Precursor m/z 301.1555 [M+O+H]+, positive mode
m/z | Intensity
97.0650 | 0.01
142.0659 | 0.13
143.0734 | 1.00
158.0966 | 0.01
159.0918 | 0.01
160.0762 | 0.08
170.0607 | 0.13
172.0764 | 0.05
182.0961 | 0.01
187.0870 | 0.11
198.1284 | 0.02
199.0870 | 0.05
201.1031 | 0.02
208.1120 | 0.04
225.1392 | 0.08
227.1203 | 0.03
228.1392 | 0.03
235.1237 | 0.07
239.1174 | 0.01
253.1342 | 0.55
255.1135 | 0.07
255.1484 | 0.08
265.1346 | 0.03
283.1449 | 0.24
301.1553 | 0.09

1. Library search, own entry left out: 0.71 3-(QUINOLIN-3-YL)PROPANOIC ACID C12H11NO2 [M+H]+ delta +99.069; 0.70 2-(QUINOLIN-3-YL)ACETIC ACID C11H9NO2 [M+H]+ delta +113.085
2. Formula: C17H20N2O2
3. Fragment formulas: 283.1449 C17H19N2O2+, 253.1342 C16H17N2O+, 143.0734 C10H9N+
4. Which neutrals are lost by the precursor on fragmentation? H2O (water) to 283.1449
5. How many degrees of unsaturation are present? 9
6. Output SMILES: Cc1ccc2cc(C(=O)NC3CC(C)(O)C3)c(C)nc2c1
7. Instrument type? Bruker timsTOF Pro 2
8. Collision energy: 40 eV
9. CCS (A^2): 176.5
